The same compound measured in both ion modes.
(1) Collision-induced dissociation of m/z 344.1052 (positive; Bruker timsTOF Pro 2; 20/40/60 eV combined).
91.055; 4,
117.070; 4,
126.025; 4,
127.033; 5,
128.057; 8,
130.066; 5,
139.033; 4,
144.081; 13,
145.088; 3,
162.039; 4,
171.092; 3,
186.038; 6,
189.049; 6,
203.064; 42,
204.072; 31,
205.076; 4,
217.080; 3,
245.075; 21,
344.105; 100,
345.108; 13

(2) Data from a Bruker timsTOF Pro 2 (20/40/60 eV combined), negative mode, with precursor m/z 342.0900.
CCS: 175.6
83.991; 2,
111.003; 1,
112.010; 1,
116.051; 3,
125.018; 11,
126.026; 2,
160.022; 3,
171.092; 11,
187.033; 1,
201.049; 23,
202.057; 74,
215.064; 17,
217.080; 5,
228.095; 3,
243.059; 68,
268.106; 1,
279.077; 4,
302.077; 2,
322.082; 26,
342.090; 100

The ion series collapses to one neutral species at 343.0979 from 344.1052 as [M+H]+, 343.0973 from 342.0900 as [M-H]-.
Question: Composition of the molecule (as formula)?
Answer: C15H16F3N3OS
Question: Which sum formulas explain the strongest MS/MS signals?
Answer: from the [M+H]+ precursor, 245.075 C13H13N2OS+; 217.080 C12H13N2S+
Question: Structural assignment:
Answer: Cc1[nH]c(SCC(=O)NCC(F)(F)F)nc1Cc1ccccc1
